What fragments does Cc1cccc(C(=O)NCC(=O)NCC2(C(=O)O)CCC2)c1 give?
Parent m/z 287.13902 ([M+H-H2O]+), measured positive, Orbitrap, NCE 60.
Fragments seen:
tall (30-100%): 119.04870	91.05379	109.06434
medium (5-30%): 67.05383
short (0-5%): 84.08033	65.03830
